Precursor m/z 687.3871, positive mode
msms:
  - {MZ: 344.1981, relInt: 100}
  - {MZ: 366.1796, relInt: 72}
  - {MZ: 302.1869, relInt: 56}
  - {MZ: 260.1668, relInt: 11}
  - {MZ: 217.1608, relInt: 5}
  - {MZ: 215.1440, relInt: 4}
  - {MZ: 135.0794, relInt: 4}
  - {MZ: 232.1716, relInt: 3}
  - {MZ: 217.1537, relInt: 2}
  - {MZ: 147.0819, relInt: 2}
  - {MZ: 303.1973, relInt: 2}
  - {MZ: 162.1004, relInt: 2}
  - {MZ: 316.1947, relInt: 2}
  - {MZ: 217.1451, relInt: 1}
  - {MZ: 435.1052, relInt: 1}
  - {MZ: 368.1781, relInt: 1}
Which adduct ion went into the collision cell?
[2M+H]+
Neutral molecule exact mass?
343.1896
Assigned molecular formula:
C19H25N3O3
Major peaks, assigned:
344.1981 C19H26N3O3+, 302.1869 C17H24N3O2+, 260.1668 C16H22NO2+
Give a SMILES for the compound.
c1cc(CCC2CCN(C(=O)c3noc(C)n3)CC2)ccc1OCC
Instrument:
Bruker timsTOF Pro 2
Energy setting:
40 eV
CCS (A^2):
277.0
